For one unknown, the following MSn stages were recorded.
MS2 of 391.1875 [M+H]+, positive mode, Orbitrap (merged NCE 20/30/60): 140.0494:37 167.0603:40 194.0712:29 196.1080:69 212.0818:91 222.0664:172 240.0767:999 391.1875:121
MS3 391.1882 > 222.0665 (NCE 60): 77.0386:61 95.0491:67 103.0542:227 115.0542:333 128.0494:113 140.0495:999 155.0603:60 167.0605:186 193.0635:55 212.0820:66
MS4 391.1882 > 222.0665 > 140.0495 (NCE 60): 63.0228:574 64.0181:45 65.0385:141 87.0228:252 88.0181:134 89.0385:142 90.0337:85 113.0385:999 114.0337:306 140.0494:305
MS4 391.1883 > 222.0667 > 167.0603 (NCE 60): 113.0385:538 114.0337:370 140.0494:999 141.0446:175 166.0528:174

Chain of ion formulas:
C21H23N6O2+ -(C8H15N3O)-> C13H8N3O+ -(C2HNO)-> C11H7N2+
FORMULA	C21H22N6O2
SMILES	O=C(c1cnn2c(-c3ccccc3)ccnc12)N1CCC(N2CCNC2=O)CC1
